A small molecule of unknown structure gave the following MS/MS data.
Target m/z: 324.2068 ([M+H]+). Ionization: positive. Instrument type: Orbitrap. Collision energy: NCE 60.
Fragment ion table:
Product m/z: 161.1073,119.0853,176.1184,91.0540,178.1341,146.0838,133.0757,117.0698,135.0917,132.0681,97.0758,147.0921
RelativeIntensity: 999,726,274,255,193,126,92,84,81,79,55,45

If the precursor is [M+H]+, then M = 324.2068 - 1.0073 = 323.1995 Da.
Elemental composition C20H25N3O (-0.7 ppm, RDBE 10), picked from 7 formulas within 5 ppm.
Top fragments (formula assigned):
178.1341 C10H16N3+, loss of C10H10O
176.1184 C10H14N3+, loss of C10H12O
161.1073 C10H13N2+, loss of C10H13NO
146.0838 C9H10N2+, loss of C11H16NO
133.0757 C8H9N2+, loss of C12H17NO
119.0853 C9H11+, loss of C11H15N3O
91.0540 C7H7+, loss of C13H19N3O; benzyl/tropylium
Taken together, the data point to CCc1ccc(CC(=O)N2CCC(c3nccc(C)n3)CC2)cc1 (C20H25N3O).
